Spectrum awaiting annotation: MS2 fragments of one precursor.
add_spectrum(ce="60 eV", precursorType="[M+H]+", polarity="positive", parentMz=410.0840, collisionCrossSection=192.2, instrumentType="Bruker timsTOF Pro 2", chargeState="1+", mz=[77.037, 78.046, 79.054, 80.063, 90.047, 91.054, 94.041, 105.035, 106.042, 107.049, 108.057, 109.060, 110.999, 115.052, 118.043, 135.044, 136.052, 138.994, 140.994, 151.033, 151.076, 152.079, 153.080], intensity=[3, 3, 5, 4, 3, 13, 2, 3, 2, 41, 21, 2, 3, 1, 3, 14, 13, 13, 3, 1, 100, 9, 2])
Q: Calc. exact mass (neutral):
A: 409.0751
Q: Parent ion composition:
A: C19H21ClNO5S+
Q: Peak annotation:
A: 151.076 C9H11O2+; 135.044 C8H7O2+; 107.049 C7H7O+; 91.054 C7H7+; 79.054 C6H7+
Q: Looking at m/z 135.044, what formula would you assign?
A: C8H7O2+
Q: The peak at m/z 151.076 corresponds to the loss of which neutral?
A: C10H10ClNO3S
Q: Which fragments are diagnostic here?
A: 107.049 = hydroxybenzyl, 91.054 = benzyl/tropylium, 77.037 = phenyl
Q: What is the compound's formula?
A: C19H20ClNO5S
Q: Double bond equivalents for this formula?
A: 10
Q: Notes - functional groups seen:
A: amide, methoxy, benzene ring, aryl chloride
Q: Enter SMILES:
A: O=S(=O)(c1ccc(Cl)cc1)C1(C(=O)NCc2ccc(OC)c(OC)c2)CC1
Q: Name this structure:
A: 1-(4-chlorobenzenesulfonyl)-N-[(3,4-dimethoxyphenyl)methyl]cyclopropane-1-carboxamide
